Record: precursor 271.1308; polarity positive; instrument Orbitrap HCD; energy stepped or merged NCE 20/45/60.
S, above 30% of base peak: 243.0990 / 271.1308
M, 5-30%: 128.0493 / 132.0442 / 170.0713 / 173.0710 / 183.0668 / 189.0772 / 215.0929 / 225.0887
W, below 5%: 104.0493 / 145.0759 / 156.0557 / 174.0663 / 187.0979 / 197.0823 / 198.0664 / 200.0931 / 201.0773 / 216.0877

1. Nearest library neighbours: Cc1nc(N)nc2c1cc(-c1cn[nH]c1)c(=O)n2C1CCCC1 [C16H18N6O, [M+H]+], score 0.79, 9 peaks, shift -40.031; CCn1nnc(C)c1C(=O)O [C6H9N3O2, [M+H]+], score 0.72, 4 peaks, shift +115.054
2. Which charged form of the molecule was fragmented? [M+H]+
3. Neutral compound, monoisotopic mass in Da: 270.1229
4. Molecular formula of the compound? C13H14N6O
5. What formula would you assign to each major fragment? 243.0990 C11H11N6O+; 225.0887 C11H9N6+; 189.0772 C9H9N4O+; 187.0979 C10H11N4+; 183.0668 C10H7N4+; 174.0663 C9H8N3O+; 173.0710 C10H9N2O+; 170.0713 C10H8N3+
6. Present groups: pyridine, pyrazole, pyrimidine
7. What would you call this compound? voxtalisib
8. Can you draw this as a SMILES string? CCn1c(=O)c(-c2ccn[nH]2)cc2c(C)nc(N)nc21
